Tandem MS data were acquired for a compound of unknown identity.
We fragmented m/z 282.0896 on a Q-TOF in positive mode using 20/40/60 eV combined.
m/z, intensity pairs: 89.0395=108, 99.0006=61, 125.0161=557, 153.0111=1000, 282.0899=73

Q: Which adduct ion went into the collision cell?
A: [M+H]+
Q: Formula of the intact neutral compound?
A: C14H16ClNO3
Q: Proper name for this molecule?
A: 2-[1-(3-chloro-2-methylphenyl)-N-(cyclopropylmethyl)formamido]acetic acid
Q: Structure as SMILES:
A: Cc1c(Cl)cccc1C(=O)N(CC(=O)O)CC1CC1
